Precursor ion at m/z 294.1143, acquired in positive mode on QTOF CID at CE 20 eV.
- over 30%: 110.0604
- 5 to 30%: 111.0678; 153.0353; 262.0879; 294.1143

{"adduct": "[M+H]+", "neutral_mass": "293.1063", "precursor_ion": "C15H17FNO4+", "fragments": "262.0879 C14H13FNO3+, 111.0678 C6H9NO+, 110.0604 C6H8NO+", "neutral_losses": "CH4O (methanol) to 262.0879", "formula": "C15H16FNO4", "rdbe": "8", "groups": "ester; methoxy; benzene ring; aryl fluoride", "name": "methyl 3-[(4,5-dimethyl-1,3-oxazol-2-yl)methoxy]-5-fluoro-4-methylbenzoate", "smiles": "COC(=O)c1cc(F)c(C)c(OCc2nc(C)c(C)o2)c1"}
